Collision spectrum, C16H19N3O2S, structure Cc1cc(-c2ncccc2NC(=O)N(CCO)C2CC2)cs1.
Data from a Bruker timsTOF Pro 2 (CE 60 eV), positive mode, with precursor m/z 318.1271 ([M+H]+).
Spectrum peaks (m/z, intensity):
199.0329 | 999
155.0611 | 466
217.0436 | 366
184.0641 | 341
172.0226 | 293
173.0287 | 284
198.0254 | 267
156.0686 | 267
202.0207 | 265
174.0291 | 229
171.0559 | 157
130.0625 | 132
159.0146 | 101
158.0479 | 88
184.0094 | 86
145.0771 | 78
183.0561 | 78
91.0296 | 65
128.0507 | 64
166.0540 | 61
Ion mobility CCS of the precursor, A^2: 174.0
